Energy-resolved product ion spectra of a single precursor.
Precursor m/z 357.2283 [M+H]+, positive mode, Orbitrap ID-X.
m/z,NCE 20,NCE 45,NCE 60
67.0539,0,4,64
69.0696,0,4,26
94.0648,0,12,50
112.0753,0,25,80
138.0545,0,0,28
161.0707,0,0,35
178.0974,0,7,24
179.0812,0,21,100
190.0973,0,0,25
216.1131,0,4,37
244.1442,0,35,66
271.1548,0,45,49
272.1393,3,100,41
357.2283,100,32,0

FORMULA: C20H28N4O2
CLASS: Organoheterocyclic compounds / Furo2,3-dpyrimidines
SMILES: Cc1nc(N2CCCC(C(=O)NC3CCCC3)C2)c2c(C)c(C)oc2n1
NAME: N-CYCLOPENTYL-1-{2,5,6-TRIMETHYLFURO[2,3-D]PYRIMIDIN-4-YL}PIPERIDINE-3-CARBOXAMIDE
